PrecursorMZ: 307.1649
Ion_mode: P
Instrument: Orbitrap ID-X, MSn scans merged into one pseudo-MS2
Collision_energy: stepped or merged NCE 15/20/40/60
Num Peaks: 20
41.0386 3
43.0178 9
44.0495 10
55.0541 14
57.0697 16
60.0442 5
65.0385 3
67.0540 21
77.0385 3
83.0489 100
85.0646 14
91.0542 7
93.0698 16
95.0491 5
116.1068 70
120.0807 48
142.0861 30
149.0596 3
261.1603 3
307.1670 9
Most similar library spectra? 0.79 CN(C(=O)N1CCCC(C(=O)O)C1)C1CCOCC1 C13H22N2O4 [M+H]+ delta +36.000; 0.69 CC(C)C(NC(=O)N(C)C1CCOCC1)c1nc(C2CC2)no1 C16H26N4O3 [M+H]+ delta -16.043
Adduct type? [M+H]+
Which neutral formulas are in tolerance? C16H22N2O4 (-1.1 ppm), C10H23N6O3P (+2.3 ppm), C9H22N8O2S (-3.3 ppm), C17H23FN2S (+3.3 ppm), C7H21F3N8S (+4.7 ppm); 13 CHNOPSFCl formulas within 5 ppm
Which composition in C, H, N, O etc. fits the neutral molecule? C16H22N2O4
Interpreted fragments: 120.0807 C8H10N+, 116.1068 C6H14NO+, 83.0489 C5H7O+
Peaks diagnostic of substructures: 91.0542 = benzyl/tropylium; 57.0697 = butyl cation
Give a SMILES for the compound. Cc1cccc(C(NC(=O)N(C)C2CCOCC2)C(=O)O)c1
